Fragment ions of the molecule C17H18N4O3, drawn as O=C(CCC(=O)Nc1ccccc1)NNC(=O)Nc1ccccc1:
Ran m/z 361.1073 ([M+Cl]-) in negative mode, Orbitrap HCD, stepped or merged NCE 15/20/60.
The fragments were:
big peaks, over 30%: 92.050, 113.035, 206.092, 325.130 | mid-size peaks, 5 to 30%: 97.016, 232.072 | small peaks, up to 5%: 41.998, 70.029, 96.008, 131.045
